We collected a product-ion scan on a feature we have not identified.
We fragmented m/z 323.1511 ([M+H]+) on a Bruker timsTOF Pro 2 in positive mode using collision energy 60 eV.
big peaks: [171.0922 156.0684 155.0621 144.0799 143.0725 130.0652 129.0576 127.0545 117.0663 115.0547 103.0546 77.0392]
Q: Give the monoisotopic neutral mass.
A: 322.1430
Q: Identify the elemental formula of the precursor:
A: C18H19N4O2+
Q: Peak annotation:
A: 171.0922 C11H11N2+; 156.0684 C10H8N2+; 130.0652 C9H8N+; 103.0546 C8H7+; 77.0392 C6H5+
Q: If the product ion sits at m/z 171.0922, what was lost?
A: C7H8N2O2
Q: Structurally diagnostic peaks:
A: 77.0392 = phenyl
Q: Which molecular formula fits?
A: C18H18N4O2
Q: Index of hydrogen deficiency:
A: 12
Q: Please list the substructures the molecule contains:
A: amide, benzene ring, pyrazole
Q: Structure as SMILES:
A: CC(NC(=O)c1cc(C2CC2)on1)c1cccc(-n2cccn2)c1
